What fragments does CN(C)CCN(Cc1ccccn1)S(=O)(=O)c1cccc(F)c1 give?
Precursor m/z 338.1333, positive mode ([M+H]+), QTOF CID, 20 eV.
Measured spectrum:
**above 30% of base peak** 338.1341 / 293.0764 / 178.1345
**5-30%** 133.0767
**below 5%** 135.0922 / 72.0812
